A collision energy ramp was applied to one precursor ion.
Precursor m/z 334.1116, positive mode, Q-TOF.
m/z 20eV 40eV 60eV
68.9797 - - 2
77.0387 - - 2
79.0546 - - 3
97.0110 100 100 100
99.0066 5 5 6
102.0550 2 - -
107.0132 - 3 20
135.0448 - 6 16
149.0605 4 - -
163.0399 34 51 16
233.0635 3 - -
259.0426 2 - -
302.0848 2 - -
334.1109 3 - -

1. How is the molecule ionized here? [M+H]+
2. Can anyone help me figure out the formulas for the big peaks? 163.0399 C9H7O3+, 135.0448 C8H7O2+, 107.0132 C6H3O2+, 97.0110 C5H5S+
3. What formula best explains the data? C17H19NO4S
4. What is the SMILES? COCCN(Cc1cccs1)C(=O)c1ccc2c(c1)OCCO2
